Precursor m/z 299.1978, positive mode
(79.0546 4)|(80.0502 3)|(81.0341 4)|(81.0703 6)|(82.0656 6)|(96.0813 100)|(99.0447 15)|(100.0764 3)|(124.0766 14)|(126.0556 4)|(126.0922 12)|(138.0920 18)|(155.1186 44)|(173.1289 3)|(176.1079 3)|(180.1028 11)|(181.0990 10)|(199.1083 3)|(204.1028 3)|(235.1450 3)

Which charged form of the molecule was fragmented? [M+H]+
exact_mass_neutral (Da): 298.1893
Which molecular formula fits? C15H26N2O4
Give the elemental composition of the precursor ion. C15H27N2O4+
Assigned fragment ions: 181.0990 C9H13N2O2+; 180.1028 C10H14NO2+; 155.1186 C8H15N2O+; 138.0920 C8H12NO+; 126.0922 C7H12NO+; 124.0766 C7H10NO+; 99.0447 C5H7O2+; 96.0813 C6H10N+
Resolved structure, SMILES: CCOC1CC(C(=O)N2CCCC(O)(CC(=O)NC)C2)C1
Instrument: Bruker timsTOF Pro 2
CE: 40 eV
